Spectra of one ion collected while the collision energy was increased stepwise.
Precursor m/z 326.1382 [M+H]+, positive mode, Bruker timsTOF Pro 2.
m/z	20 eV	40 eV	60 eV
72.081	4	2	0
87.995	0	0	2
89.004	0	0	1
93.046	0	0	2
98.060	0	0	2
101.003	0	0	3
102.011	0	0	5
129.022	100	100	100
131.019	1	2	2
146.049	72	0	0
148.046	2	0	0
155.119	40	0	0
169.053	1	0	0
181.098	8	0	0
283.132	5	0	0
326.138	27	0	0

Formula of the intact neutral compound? C14H20ClN5O2. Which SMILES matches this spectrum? Cn1cc(Cl)c(CNC(=O)NCC2CC(=O)N(C3CC3)C2)n1. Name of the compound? 3-[(4-chloro-1-methyl-1H-pyrazol-3-yl)methyl]-1-[(1-cyclopropyl-5-oxopyrrolidin-3-yl)methyl]urea.
